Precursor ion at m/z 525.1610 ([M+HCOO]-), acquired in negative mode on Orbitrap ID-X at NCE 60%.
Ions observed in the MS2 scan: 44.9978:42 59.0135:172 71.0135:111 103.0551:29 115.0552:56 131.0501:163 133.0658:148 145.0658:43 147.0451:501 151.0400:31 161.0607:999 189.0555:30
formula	C23H28O11
class	Fatty acyl glycosides
smiles	COC(=O)C1=CC(O)C(O)C(OC2OC(COC(=O)C=Cc3ccccc3)C(O)C(O)C2O)C1
